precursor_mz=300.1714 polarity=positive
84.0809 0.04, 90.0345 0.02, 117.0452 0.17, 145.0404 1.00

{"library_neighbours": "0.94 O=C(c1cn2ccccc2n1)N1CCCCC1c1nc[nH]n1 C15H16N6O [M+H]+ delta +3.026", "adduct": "[M+H]+", "formula": "C17H21N3O2", "fragments": "145.0404 C8H5N2O+, 117.0452 C7H5N2+, 84.0809 C5H10N+", "groups": "amide, benzene ring, piperidine, imidazole", "smiles": "C(OC1CCCN(C(=O)c2cccc3[nH]cnc23)C1)C1CC1", "instrument": "Bruker timsTOF Pro 2", "collision_energy": "40 eV", "ccs": "168.9"}
